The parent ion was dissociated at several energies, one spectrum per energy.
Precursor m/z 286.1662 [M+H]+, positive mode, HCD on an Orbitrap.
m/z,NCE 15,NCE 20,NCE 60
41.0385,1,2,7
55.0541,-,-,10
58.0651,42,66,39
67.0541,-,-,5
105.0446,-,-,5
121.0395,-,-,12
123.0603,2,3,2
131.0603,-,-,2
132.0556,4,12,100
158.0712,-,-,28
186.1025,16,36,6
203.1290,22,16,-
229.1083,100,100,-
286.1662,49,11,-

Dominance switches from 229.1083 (C12H13N4O+) to 132.0556 (C7H6N3+) across the collision energy range.
{"formula": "C15H19N5O", "smiles": "N#Cc1ccc(N2CCC(NC(=O)NC3CC3)CC2)nc1"}
